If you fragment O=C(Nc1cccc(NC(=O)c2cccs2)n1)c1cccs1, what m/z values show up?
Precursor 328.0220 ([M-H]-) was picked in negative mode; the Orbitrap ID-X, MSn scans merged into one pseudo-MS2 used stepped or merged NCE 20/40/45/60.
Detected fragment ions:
major [>30%]: 82.9958; 328.0212; 244.0181; 160.0150. moderate [5-30%]: 41.9983; 116.0254; 134.0358; 65.0144; 89.0145; 91.0301. minor [<5%]: 56.9802; 117.0094; 64.0191; 201.0126.
